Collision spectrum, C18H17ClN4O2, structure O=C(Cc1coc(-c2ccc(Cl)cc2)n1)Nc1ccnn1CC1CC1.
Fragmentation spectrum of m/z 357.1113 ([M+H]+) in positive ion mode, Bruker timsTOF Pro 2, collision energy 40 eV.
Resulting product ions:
│ mz │ RelativeIntensity │
│ 84.056 │ 1000 │
│ 96.056 │ 257 │
│ 110.035 │ 197 │
│ 122.035 │ 195 │
│ 137.016 │ 551 │
│ 138.103 │ 233 │
│ 138.995 │ 207 │
│ 164.027 │ 242 │
│ 164.082 │ 335 │
│ 192.022 │ 254 │
│ 220.016 │ 462 │
